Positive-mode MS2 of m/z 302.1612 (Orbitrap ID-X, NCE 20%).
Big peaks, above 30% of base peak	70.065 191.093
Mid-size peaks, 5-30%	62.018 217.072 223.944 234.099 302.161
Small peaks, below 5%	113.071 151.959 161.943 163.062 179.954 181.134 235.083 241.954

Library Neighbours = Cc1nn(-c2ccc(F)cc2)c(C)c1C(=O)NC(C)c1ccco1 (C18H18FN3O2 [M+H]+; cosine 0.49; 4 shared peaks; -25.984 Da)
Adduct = [M+H]+
Formula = C15H19N5O2
Fragments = 234.099 C10H12N5O2+, 217.072 C10H9N4O2+, 191.093 C9H11N4O+, 70.065 C4H8N+
Groups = nitrile; urea; pyrrolidine
Smiles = N#Cc1nccnc1OC1CCN(C(=O)NC2CCCC2)C1
